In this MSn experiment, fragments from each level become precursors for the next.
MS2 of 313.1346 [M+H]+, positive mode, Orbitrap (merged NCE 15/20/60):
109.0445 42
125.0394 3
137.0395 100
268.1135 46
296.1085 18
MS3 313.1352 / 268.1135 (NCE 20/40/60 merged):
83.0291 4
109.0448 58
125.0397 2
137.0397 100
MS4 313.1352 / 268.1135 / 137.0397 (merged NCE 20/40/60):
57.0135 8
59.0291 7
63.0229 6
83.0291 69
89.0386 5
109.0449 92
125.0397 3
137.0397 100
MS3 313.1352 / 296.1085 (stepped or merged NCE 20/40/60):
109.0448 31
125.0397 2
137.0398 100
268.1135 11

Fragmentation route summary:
C18H18FN2O2+, minus CH3NO gives C17H15FNO+, minus C9H9N gives C8H6FO+
C18H18FN2O2+, minus H3N gives C18H15FNO2+
1. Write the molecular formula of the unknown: C18H17FN2O2
2. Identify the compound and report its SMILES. Cc1cc(F)ccc1C(=O)N1Cc2ccccc2CC1C(N)=O
